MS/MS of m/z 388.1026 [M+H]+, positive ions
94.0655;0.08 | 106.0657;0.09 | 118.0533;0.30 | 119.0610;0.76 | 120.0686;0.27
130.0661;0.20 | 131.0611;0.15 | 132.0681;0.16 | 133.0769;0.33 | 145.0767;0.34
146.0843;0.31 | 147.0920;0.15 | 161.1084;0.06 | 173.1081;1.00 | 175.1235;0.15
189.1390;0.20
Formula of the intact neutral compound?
C19H22BrN3O
Product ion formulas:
173.1081 C11H13N2+; 145.0767 C9H9N2+; 119.0610 C7H7N2+
Translate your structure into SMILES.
O=C(CNc1ccccc1N1CCCCC1)Nc1ccccc1Br
Instrument:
Bruker timsTOF Pro 2
CE:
60 eV
Collision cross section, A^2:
181.3
